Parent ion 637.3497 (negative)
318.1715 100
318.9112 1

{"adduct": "[2M-H]-", "neutral_mass": "319.1784", "formula": "C18H25NO4", "fragments": "318.1715 C18H24NO4-", "instrument": "Bruker timsTOF Pro 2", "collision_energy": "20 eV", "ccs": "247.4"}
